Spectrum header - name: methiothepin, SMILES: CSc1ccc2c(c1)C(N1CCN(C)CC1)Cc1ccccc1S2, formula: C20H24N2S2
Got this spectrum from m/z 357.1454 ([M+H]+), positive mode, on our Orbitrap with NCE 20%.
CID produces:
101.107[5%] C5H13N2+
257.045[100%] C15H13S2+
